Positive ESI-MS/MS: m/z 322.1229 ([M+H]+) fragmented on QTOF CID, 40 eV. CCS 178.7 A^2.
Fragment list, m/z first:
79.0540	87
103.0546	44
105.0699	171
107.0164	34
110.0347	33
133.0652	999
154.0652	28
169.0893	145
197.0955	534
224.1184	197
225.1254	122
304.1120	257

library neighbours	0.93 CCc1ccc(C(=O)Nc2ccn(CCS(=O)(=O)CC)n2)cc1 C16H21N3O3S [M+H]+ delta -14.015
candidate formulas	C15H19N3O3S (+2.8 ppm), C10H20ClN7OS (+5.5 ppm), C10H17F2N7OS (-8.4 ppm); 53 CHNOPSFCl formulas within 10 ppm
formula	C15H19N3O3S
neutral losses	H2O (water) to 304.1120
name	4-ethyl-N-[1-(2-methanesulfonylethyl)-1H-pyrazol-3-yl]benzamide
smiles	CCc1ccc(C(=O)Nc2ccn(CCS(C)(=O)=O)n2)cc1
